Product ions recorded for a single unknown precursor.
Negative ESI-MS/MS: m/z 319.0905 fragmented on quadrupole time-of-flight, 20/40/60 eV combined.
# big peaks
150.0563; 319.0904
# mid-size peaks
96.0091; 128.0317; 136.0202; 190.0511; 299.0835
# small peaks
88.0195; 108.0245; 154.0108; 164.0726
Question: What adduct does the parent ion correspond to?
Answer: [M-H]-
Question: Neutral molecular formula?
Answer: C16H14F2N2O3
Question: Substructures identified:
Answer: amide; imide; benzene ring; aryl fluoride
Question: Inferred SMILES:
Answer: N(C(=O)CN1C(=O)C2CC=CCC2C1=O)c1cc(F)ccc1F
Question: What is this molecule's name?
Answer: N-(2,5-difluorophenyl)-2-(1,3-dioxo-2,3,3a,4,7,7a-hexahydro-1H-isoindol-2-yl)acetamide
